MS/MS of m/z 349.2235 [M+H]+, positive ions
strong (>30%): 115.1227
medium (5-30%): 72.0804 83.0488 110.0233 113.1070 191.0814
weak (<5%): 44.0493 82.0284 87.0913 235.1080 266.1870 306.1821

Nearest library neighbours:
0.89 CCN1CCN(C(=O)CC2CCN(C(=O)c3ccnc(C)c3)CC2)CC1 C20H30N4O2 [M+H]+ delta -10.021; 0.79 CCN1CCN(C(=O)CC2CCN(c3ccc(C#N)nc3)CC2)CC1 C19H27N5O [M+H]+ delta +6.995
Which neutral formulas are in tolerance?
C18H28N4O3 (+0.2 ppm), C18H36O2S2 (+1.6 ppm), C15H29FN4O4 (-3.0 ppm), C12H29N8O2P (+3.2 ppm), C11H25FN10O2 (+4.7 ppm); 11 CHNOPSFCl formulas within 5 ppm
Top-ranked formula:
C18H28N4O3
What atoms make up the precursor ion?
C18H29N4O3+
Index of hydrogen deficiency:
7
Q: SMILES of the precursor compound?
CCN1CCN(C(=O)CC2CCN(C(=O)c3ocnc3C)CC2)CC1
Instrument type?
Orbitrap ID-X
CE:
NCE 45%
